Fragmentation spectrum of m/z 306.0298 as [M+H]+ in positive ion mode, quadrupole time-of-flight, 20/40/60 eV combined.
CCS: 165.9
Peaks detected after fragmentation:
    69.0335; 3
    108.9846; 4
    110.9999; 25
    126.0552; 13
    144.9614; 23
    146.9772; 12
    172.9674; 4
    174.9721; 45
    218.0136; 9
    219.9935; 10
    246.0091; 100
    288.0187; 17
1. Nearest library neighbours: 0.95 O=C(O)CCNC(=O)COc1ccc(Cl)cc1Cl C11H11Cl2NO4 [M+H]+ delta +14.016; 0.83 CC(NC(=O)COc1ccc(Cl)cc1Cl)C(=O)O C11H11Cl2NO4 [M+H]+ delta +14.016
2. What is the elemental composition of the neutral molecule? C12H13Cl2NO4
3. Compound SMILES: CC(CC(=O)O)NC(=O)COc1ccc(Cl)cc1Cl
4. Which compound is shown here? 3-[2-(2,4-dichlorophenoxy)acetamido]butanoic acid
